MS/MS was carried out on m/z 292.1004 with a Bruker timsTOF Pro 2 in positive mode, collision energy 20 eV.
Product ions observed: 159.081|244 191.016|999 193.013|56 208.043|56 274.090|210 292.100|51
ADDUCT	[M+H]+
NEUTRAL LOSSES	H2O (water) to 274.090
FORMULA	C15H17NO3S
GROUPS	amide; alcohol; furan; thiophene
SMILES	Cc1ccc(-c2ccc(C(=O)NCC3(CO)CC3)s2)o1
